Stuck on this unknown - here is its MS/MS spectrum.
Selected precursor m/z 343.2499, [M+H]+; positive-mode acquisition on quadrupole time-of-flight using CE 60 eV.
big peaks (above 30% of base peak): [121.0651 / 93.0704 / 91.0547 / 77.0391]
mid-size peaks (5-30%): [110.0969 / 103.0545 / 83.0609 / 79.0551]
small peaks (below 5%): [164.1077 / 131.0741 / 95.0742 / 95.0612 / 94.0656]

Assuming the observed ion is [M+H]+, M is 343.2499 - 1.0073 = 342.2426 Da.
Tolerance 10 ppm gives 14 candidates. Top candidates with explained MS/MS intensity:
C17H31FN4O2 -1.4 ppm, 98%
C20H30N4O +1.9 ppm, 100%
C13H27FN10 +6.4 ppm, 100%
Coverage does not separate C20H30N4O from C13H27FN10; the formula is C20H30N4O (+1.9 ppm, RDBE 8).
Which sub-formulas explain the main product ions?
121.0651 C8H9O+, loss of C12H22N4
110.0969 C7H12N+, loss of C13H19N3O
103.0545 C8H7+, loss of C12H24N4O
95.0742 C6H9N+, loss of C14H22N3O
93.0704 C7H9+, loss of C13H22N4O
91.0547 C7H7+, loss of C13H24N4O; benzyl/tropylium
83.0609 C4H7N2+, loss of C16H24N2O
79.0551 C6H7+, loss of C14H24N4O
77.0391 C6H5+, loss of C14H26N4O; phenyl
Rough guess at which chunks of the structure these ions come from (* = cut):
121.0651 *Cc1ccc(CO)cc1
110.0969 *CC1CCCN(C)C1*
103.0545 *Cc1ccc(C*)cc1
95.0742 *C1CCCN(C)C1*
Structure: CN(Cc1ccc(CO)cc1)CC1CCCN(C)C1c1cncn1C (C20H30N4O).
